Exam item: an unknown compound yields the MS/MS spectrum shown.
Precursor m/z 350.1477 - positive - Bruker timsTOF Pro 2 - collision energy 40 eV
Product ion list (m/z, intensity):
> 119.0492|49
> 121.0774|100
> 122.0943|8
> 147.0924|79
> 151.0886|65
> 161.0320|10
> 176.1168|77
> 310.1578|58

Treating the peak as [M+Na]+ leaves a neutral of 350.1477 - 22.9892 = 327.1585 Da.
Entry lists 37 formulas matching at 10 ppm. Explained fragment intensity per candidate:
C18H21N3O3 +0.6 ppm, 100%
C11H21N9OS -1.5 ppm, 100%
C14H17N9O +8.8 ppm, 100%
C18H21N3O3 and C14H17N9O explain the fragments about equally well. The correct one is C18H21N3O3 (+0.6 ppm, RDBE 10).
Fragment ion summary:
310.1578 C18H20N3O2+, loss of HNaO
176.1168 C8H15N3Na+, loss of C10H6O3
161.0320 C6H6N2NaO2+, loss of C12H15NO
151.0886 C8H11N2O+, loss of C10H10NNaO2
147.0924 C9H11N2+, loss of C9H10NNaO3
121.0774 C7H9N2+, loss of C11H12NNaO3
119.0492 C8H7O+, loss of C10H14N3NaO2
Give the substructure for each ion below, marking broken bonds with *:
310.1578 *CCN(C(=O)c1ccccc1C)C(c1nc(C2CC2)no1)C(*)C
151.0886 *C(C)C(*)c1nc(C2CC2)no1
119.0492 *C(=O)c1ccccc1C
Result: (2R,3S)-3-(3-cyclopropyl-1,2,4-oxadiazol-5-yl)-2-methyl-4-(2-methylbenzoyl)morpholine | C18H21N3O3 | Cc1ccccc1C(=O)N1CCOC(C)C1c1nc(C2CC2)no1
